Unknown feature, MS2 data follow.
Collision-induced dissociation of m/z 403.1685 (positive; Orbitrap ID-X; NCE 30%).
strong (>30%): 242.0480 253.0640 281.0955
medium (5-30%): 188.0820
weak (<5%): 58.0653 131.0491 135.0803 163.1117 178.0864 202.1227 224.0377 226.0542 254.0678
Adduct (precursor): [M+H]+. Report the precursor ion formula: C21H27N2O4S+. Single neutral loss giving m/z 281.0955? C8H10O. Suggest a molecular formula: C21H26N2O4S. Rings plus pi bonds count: 10. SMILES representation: CCc1ccc(OCCCNS(=O)(=O)c2ccc(C3CNC(=O)C3)cc2)cc1. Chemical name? N-[3-(4-ethylphenoxy)propyl]-4-(5-oxopyrrolidin-3-yl)benzenesulfonamide.
